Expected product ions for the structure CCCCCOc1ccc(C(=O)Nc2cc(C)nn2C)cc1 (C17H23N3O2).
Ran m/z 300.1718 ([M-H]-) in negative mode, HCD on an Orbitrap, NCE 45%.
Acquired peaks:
1) 228.0769:100 C12H10N3O2-
2) 229.0845:78 C12H11N3O2-
3) 185.0710:69 C11H9N2O-
4) 41.9980:31 CNO-
5) 93.0339:31 C6H5O-
6) 188.0582:24
7) 300.1707:16 C17H22N3O2-
8) 187.0504:9
9) 213.0660:9 C12H9N2O2-
10) 95.0482:7 C4H5N3-
11) 108.0561:5 C5H6N3-
